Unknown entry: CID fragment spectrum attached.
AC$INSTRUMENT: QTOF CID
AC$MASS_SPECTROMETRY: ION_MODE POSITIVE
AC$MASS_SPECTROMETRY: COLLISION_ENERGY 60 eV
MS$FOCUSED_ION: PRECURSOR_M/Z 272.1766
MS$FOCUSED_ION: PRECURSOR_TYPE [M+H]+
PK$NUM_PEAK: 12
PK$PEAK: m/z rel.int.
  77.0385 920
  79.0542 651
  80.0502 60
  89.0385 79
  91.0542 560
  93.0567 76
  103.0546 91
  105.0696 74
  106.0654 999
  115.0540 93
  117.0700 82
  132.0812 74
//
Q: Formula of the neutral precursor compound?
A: C16H21N3O
Q: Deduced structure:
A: CCC(CC)C(=O)Nc1cccc(Cn2cccn2)c1
